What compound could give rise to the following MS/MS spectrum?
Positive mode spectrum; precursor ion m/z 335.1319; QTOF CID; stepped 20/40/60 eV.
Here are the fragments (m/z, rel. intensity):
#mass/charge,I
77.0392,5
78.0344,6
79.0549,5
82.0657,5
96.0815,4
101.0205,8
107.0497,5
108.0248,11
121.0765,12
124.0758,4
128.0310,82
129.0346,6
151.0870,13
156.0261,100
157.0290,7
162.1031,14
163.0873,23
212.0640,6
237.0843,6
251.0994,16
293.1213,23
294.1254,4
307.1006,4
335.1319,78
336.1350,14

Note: [M+H]+ assumed; M = 335.1319 - 1.0073 = 334.1246 Da.
Taking C16H16F2N4O2 from the 68 candidates at 10 ppm (+1.5 ppm error, RDBE 10).
Annotated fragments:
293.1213 C14H15F2N4O+, loss of C2H2O
251.0994 C13H13F2N2O+, loss of C3H4N2O
156.0261 C7H4F2NO+, loss of C9H13N3O
151.0870 C8H11N2O+, loss of C8H6F2N2O
128.0310 C6H4F2N+, loss of C10H13N3O2
121.0765 C7H9N2+, loss of C9H8F2N2O2
108.0248 C6H3FN+, loss of C10H14FN3O2
These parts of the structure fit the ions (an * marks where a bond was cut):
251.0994 *C12CCC1CCN2C(=O)c1ccc(C(F)F)nc1
156.0261 *C(=O)c1ccc(C(F)F)nc1
151.0870 *CC1CCC1(*)c1nnc(C)o1
128.0310 *c1ccc(C(F)F)nc1
Verdict: Cc1nnc(C23CCC2CCN3C(=O)c2ccc(C(F)F)nc2)o1 (formula C16H16F2N4O2).
